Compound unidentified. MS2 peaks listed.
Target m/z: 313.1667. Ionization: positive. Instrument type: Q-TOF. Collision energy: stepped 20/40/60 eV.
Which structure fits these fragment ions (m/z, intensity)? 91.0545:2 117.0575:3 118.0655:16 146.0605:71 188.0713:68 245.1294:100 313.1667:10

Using [M+H]+, the arithmetic 313.1667 - 1.0073 gives 312.1594 Da for M.
31 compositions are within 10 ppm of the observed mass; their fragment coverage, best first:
C17H20N4O2 +2.6 ppm, 100%
C8H22FN8O2P +2.2 ppm, 93%
C12H21ClN8 +5.3 ppm, 74%
C10H20N10S +0.4 ppm, 73%
Result: C17H20N4O2 explains the most MS/MS signal at +2.6 ppm, RDBE 10.
Peak-by-peak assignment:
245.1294 C14H17N2O2+, loss of C3H4N2
188.0713 C11H10NO2+, loss of C6H11N3
146.0605 C9H8NO+, loss of C8H13N3O
118.0655 C8H8N+, loss of C9H13N3O2
Candidate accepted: c12ccc(C(=O)NCCCn3ccnc3)cc1CCN2C(C)=O, C17H20N4O2.
